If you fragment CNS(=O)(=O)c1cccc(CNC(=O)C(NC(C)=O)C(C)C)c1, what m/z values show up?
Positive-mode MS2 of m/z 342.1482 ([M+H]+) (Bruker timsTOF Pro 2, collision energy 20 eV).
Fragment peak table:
{"ions": {"300.1455": 0.026, "300.1380": 0.032, "253.0965": 0.025, "201.0711": 0.246, "184.0429": 0.181, "165.1018": 0.028, "162.0614": 0.028, "145.0123": 0.031, "142.0863": 0.736, "114.0922": 1.000, "72.0815": 0.183}}
CCS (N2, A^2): 176.2
